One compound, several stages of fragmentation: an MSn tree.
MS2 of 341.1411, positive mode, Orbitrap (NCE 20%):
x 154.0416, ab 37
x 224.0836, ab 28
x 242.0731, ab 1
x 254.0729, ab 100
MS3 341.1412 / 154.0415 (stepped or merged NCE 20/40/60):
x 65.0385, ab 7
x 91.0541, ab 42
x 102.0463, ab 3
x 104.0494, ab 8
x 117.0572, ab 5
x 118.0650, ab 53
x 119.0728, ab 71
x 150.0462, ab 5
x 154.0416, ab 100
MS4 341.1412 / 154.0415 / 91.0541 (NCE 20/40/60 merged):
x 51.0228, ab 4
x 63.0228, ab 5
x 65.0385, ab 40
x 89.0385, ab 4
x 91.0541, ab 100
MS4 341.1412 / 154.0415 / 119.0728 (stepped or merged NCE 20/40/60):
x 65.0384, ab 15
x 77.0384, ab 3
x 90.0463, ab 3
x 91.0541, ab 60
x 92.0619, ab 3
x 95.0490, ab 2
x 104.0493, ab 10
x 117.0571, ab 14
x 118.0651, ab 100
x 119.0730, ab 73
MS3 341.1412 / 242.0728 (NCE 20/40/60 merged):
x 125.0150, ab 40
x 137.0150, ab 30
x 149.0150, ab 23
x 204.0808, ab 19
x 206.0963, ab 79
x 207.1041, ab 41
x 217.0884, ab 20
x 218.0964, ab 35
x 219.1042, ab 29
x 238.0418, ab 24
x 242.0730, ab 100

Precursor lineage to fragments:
C20H22ClN2O+, minus C12H13NO gives C8H9ClN+, minus CH2ClN gives C7H7+
C20H22ClN2O+, minus C12H13NO gives C8H9ClN+, minus Cl gives C8H9N+
C20H22ClN2O+, minus C5H9NO gives C15H13ClN+
Precursor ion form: [M+H]+. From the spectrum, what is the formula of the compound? C20H21ClN2O. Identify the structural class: Indoles and derivatives / Indoles. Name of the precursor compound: N-[2-(2-chlorophenyl)-2-(1H-indol-3-yl)ethyl]-2-methylpropanamide. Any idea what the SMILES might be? c12ccccc1c(C(CNC(=O)C(C)C)c1ccccc1Cl)c[nH]2.
